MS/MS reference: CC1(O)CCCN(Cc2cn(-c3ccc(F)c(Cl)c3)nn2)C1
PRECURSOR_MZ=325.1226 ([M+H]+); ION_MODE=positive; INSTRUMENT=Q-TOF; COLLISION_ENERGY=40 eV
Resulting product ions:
<m_z>98.0975 110.0972 126.0347 128.1078 146.0409 147.0487 154.0408 182.0173</m_z>
<ab>27 7 8 40 25 24 5 100</ab>
Ion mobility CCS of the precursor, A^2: 179.2
